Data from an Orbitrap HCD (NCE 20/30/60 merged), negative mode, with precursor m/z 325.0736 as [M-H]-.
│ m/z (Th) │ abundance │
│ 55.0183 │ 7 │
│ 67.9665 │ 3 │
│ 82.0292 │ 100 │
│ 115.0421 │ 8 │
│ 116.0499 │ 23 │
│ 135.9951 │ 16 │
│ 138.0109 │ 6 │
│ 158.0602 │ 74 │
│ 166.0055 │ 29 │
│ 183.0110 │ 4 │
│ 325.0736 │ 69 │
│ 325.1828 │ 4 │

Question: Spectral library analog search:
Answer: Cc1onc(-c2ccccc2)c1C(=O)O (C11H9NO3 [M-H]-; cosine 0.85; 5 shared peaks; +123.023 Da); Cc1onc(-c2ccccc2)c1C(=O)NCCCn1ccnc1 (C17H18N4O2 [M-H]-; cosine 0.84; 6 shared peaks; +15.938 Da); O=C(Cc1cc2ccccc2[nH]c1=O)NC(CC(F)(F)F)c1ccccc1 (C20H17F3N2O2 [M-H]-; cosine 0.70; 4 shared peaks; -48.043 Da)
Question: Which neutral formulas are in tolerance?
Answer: C9H8F2N10O2 (+2.8 ppm), C8H13ClF2N8O2 (-2.9 ppm), C19H18OS2 (+3.0 ppm), C18H15ClN2O2 (-4.1 ppm), C9H17F3O9 (-4.9 ppm); 42 CHNOPSFCl formulas within 5 ppm
Question: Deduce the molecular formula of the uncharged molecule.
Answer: C18H15ClN2O2
Question: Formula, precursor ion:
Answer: C18H14ClN2O2-
Question: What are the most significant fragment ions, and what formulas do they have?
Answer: 166.0055 C8H5ClNO-; 158.0602 C10H8NO-; 138.0109 C7H5ClN-; 116.0499 C8H6N-; 115.0421 C8H5N-; 82.0292 C4H4NO-
Question: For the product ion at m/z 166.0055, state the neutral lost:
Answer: C10H9NO
Question: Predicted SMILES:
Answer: Cc1onc(-c2ccccc2)c1C(=O)NCc1ccc(Cl)cc1
